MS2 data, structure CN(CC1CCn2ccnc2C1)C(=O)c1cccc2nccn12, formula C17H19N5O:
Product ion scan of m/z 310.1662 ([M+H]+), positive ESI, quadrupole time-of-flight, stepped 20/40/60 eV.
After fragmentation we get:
107.0503(13); 117.0453(21); 119.0610(13); 121.0767(15); 135.0924(14); 145.0407(19); 192.1134(20); 310.1664(100)
Collision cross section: 164.8
